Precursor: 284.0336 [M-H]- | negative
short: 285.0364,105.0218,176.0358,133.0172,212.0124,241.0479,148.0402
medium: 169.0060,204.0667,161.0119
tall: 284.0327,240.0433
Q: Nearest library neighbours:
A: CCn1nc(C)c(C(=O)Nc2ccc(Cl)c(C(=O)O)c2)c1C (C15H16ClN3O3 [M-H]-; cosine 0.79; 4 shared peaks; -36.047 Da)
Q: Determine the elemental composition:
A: C12H12ClNO5
Q: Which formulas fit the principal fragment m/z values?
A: 240.0433 C11H11ClNO3-; 204.0667 C11H10NO3-; 169.0060 C8H6ClO2-
Q: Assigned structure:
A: CC(NC(=O)c1cc(Cl)c2c(c1)OCCO2)C(=O)O
Q: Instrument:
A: Bruker timsTOF Pro 2
Q: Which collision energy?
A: stepped 20/40/60 eV
